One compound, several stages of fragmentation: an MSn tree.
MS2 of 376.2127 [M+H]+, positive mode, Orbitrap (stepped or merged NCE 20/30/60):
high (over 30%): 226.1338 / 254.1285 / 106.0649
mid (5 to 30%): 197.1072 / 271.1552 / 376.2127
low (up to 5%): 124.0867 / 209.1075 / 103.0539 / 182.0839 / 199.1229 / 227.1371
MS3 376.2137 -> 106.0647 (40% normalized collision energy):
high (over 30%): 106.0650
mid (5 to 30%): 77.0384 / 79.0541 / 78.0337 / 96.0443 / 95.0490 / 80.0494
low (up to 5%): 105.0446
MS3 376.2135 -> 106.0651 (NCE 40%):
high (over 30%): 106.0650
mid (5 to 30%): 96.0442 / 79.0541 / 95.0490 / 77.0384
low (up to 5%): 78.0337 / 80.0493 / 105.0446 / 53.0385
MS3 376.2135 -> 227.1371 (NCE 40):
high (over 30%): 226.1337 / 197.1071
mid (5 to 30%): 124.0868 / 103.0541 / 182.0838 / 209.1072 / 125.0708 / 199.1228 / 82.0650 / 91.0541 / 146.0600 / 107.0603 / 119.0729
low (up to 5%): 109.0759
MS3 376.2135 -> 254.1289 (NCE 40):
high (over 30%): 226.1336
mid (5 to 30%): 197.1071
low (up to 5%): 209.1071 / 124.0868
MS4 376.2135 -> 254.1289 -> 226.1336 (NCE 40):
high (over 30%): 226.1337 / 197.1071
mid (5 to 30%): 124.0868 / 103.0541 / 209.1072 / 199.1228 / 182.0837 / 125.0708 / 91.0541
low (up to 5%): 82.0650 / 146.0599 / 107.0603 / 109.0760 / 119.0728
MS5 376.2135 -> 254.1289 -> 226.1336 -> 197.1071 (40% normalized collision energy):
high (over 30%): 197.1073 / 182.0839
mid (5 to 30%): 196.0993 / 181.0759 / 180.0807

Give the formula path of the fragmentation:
C22H26N5O+ -(C15H18N4O)-> C7H8N+
C22H26N5O+ -(C15H18N4O)-> C7H8N+
C22H26N5O+ -(C7H10N2)-> C15H16N3O+ -(CO)-> C14H16N3+ -(CH3N)-> C13H13N2+
{"formula": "C22H25N5O", "class": "Organic acids and derivatives > Carboxylic acids and derivatives > Amino acids, peptides, and analogues", "smiles": "Cc1cc(C)nc(NC(Cc2ccccc2)C(=O)NCCc2ccncc2)n1"}
